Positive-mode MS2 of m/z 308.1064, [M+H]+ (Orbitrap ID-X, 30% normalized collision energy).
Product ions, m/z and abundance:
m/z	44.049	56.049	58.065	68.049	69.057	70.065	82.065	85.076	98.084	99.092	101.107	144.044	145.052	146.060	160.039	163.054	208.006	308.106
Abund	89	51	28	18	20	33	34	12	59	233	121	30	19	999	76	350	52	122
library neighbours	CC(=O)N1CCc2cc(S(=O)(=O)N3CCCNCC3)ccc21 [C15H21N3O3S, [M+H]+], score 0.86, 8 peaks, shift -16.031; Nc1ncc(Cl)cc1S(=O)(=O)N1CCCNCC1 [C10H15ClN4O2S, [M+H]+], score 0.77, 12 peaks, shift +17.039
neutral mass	307.0991
formula	C14H17N3O3S
precursor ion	C14H18N3O3S+
fragments	163.054 C5H11N2O2S+, 146.060 C9H8NO+, 99.092 C5H11N2+
smiles	O=c1[nH]ccc2c(S(=O)(=O)N3CCCNCC3)cccc12
name	Hydroxyfasudil
